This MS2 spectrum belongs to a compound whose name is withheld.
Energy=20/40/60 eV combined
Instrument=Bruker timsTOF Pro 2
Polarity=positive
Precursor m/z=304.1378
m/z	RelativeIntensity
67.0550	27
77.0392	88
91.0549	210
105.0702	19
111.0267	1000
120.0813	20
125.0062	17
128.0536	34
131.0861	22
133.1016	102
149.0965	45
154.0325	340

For [M+H]+ the neutral molecule weighs 304.1378 - 1.0073 = 303.1305.
formula_candidates=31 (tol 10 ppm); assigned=C17H21NO2S; error=+4.0 ppm; rdbe=8
Candidate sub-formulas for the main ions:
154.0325 C7H8NOS+, loss of C10H14O
133.1016 C10H13+, loss of C7H9NO2S
111.0267 C6H7S+, loss of C11H15NO2
91.0549 C7H7+, loss of C10H15NO2S; benzyl/tropylium
77.0392 C6H5+, loss of C11H17NO2S; phenyl
Substructure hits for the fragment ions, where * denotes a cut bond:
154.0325 *C(=O)NCCc1cccs1
133.1016 *C(*)(C)C(C)c1ccccc1
111.0267 *CCc1cccs1
91.0549 *C(*)c1ccccc1
This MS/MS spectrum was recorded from N(CCc1cccs1)C(=O)C(C)(O)C(C)c1ccccc1, which has the formula C17H21NO2S.
Be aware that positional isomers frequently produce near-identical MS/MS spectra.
